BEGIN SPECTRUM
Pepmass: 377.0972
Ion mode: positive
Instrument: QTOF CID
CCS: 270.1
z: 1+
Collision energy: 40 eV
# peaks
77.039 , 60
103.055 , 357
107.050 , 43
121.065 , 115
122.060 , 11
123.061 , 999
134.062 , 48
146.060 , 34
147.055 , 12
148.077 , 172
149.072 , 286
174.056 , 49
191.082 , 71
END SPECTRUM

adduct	[M+H]+
formula	C18H17FN2O4S
precursor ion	C18H18FN2O4S+
smiles	COc1ccc(-c2noc(CS(=O)(=O)C(C)c3ccccc3F)n2)cc1
